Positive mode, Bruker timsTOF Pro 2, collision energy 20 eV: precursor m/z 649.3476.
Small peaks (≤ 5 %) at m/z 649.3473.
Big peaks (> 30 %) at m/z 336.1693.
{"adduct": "[2M+Na]+", "formula": "C18H23N3O2", "fragments": "336.1693 C18H23N3NaO2+", "rdbe": "9"}
